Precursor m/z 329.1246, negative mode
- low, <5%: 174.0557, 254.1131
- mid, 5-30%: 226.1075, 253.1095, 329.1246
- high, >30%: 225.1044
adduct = [M-H]-
candidate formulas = C11H27ClN4OS2 (+1.2 ppm), C17H19FN4S (+1.3 ppm), C16H21ClF2N2O (+2.5 ppm), C16H18N4O4 (-2.8 ppm), C17H14N8 (-6.9 ppm); 56 CHNOPSFCl formulas within 10 ppm
formula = C16H18N4O4
fragments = 253.1095 C14H13N4O-, 174.0557 C10H8NO2-
smiles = COCC1(C(=O)O)CCCN1C(=O)c1ccc(-n2ccnn2)cc1
instrument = Bruker timsTOF Pro 2
collision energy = 20 eV
ccs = 179.1
